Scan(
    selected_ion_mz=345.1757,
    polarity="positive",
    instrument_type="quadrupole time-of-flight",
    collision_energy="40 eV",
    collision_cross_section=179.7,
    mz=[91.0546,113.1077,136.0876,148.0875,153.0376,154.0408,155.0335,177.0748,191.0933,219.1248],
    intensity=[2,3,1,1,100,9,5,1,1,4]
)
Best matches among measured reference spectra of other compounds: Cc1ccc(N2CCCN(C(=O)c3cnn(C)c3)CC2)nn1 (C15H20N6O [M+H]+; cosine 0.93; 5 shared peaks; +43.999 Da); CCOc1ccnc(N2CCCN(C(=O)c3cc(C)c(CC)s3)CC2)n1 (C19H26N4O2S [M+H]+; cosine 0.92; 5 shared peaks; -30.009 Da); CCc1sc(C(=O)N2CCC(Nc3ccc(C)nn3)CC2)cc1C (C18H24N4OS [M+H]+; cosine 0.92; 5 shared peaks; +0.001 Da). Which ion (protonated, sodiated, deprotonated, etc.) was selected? [M+H]+. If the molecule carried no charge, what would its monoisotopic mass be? 344.1671. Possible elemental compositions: C18H24N4OS (+3.9 ppm), C12H29FN4O2S2 (-9.2 ppm), C18H27F2O2P (-9.4 ppm), C19H27ClF2O (-10.0 ppm); 49 CHNOPSFCl formulas within 10 ppm. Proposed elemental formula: C18H24N4OS. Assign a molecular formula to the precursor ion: C18H25N4OS+. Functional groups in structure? amide, thiophene. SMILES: CCc1cc(C(=O)N2CCCN(c3ccc(C)nn3)CC2)sc1C.
